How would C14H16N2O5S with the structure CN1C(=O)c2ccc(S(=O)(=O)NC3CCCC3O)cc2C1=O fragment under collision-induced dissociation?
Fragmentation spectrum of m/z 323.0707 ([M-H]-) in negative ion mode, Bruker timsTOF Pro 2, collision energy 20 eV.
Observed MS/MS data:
strong (>30%): 176.0354 259.1078 323.0711 [C14H15N2O5S-]
medium (5-30%): 175.0505
weak (<5%): 160.0391 [C9H6NO2-] 189.0698 213.0217 224.0021 [C9H6NO4S-]
